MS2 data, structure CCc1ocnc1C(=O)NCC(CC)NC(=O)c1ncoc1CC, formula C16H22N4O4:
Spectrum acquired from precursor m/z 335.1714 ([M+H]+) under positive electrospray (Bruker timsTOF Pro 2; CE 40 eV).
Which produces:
big peaks [>30%]:
124.0396 [C6H6NO2+]
mid-size peaks [5-30%]:
123.0555 [C6H7N2O+]; 141.0663 [C6H9N2O2+]; 195.1132 [C10H15N2O2+]
